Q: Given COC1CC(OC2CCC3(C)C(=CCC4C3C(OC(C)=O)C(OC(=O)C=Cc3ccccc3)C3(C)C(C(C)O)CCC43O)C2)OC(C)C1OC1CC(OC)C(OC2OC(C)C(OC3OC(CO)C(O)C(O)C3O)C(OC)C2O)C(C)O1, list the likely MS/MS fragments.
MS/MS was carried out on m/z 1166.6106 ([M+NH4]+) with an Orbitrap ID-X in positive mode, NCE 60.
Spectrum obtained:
67.0538 32.4 (C5H7+); 69.0332 43.2 (C4H5O+); 71.0488 20.3 (C4H7O+); 79.0539 27.3 (C6H7+); 83.0488 20.2 (C5H7O+); 85.0281 42.1 (C4H5O2+);
85.0644 22.9 (C5H9O+); 87.0434 24.6 (C4H7O2+); 95.0489 100.0; 97.0645 96.3
